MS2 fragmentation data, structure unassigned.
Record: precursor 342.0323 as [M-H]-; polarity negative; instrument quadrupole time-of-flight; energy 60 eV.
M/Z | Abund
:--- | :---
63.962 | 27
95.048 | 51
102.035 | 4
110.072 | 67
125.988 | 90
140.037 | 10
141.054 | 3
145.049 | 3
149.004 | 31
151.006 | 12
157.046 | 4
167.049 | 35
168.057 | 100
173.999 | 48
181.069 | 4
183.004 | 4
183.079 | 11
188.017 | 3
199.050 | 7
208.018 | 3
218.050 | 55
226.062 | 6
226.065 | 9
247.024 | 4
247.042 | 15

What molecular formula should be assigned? C13H14ClN3O4S. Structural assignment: O=S(=O)(Nc1cc(C)nn1C)c1ccc(C(=O)OC)cc1Cl.
